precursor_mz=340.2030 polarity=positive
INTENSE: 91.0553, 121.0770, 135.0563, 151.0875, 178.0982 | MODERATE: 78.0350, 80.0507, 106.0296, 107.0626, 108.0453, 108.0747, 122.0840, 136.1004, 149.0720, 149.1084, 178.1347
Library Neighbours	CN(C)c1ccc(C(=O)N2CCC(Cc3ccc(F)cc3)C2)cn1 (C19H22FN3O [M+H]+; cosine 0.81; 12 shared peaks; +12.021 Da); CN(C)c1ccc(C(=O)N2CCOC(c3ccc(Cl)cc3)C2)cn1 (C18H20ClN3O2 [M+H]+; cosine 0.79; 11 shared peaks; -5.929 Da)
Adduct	[M+H]+
Neutral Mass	339.1947
Candidate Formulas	C11H27FN7O2P (+2.8 ppm), C20H25N3O2 (+3.1 ppm), C15H31FNO4P (-5.2 ppm), C17H29N3O2S (-6.9 ppm); 27 CHNOPSFCl formulas within 10 ppm
Formula	C20H25N3O2
Groups	amide, benzene ring, pyridine, piperidine
Smiles	CN(C)c1ccc(C(=O)N2CCC(OCc3ccccc3)CC2)cn1
Instrument	Bruker timsTOF Pro 2
Collision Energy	60 eV
Ccs	180.0
